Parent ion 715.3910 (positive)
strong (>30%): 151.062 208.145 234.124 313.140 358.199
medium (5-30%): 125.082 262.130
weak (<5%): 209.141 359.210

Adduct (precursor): [2M+H]+
Give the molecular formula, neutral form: C17H23N7O2
Give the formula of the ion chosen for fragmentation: C34H47N14O4+
Deduced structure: CCN1C(=O)CC(C(=O)Nc2nncn2C2CC2)C1c1cnn(C)c1C
Instrument: Bruker timsTOF Pro 2
CE: 40 eV
Collision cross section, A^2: 275.7
